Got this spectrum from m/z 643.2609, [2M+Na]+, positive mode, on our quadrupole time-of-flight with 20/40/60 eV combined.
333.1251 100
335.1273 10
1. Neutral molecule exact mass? 310.1351
2. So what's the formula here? C15H22N2O3S
